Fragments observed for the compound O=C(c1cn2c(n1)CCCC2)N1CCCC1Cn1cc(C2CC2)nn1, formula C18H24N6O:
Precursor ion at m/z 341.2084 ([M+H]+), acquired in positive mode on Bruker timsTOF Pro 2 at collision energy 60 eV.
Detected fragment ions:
107.0250	12	C5H3N2O+
121.0769	5	C7H9N2+
149.0716	100	C8H9N2O+
232.1452	7	C13H18N3O+
